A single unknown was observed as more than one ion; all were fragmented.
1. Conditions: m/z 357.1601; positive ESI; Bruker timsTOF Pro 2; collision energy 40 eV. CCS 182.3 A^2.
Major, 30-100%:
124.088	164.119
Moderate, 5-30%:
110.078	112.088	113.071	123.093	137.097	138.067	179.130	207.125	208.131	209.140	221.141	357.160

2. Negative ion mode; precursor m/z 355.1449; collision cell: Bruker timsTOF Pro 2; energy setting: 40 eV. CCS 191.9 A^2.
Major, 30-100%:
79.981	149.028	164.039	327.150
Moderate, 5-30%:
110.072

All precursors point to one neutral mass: 356.1528 from 357.1601 as [M+H]+, 356.1522 from 355.1449 as [M-H]-.
1. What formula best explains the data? C15H24N4O4S
2. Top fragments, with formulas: from the [M-H]- precursor, 327.150 C14H23N4O3S-; 164.039 C5H10NO3S-; 149.028 C5H9O3S-; 110.072 C5H8N3-; 79.981 H2NO2S-
3. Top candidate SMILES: Cc1cc(N2CCCC(NS(=O)(=O)CC3CCOC3)C2=O)n(C)n1
